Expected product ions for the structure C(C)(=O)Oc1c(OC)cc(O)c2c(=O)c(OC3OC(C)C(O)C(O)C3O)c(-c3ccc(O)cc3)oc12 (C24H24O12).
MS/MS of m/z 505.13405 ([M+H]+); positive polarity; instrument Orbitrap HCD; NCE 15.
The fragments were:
strong (>30%): 359.07620
medium (5-30%): 71.04880 85.02801 129.05426
weak (<5%): 147.06490
